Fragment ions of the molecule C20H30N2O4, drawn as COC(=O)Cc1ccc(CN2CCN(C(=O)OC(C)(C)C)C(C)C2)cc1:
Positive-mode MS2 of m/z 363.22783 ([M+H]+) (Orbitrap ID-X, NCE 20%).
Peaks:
57.06973;10 99.09152;2 163.07526;29 263.17488;100 307.16516;62
